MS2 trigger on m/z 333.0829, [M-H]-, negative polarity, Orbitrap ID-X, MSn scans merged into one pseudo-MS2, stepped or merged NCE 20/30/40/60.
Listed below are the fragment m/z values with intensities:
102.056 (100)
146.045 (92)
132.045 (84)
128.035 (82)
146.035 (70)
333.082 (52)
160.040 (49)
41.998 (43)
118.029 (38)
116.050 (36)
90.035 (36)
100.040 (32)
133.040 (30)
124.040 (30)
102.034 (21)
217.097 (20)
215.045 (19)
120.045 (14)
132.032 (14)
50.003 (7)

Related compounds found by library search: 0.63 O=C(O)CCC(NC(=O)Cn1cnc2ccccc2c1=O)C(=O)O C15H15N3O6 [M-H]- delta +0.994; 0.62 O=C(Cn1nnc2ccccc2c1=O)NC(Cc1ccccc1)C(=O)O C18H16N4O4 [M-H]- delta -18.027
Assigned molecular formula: C14H14N4O6
Write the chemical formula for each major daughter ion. 146.045 C5H8NO4-; 128.035 C5H6NO3-; 102.056 C4H8NO2-
Marker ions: 41.998 = cyanate
Index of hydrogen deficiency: 10
Deduced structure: O=C(O)CCC(NC(=O)Cn1nnc2ccccc2c1=O)C(=O)O
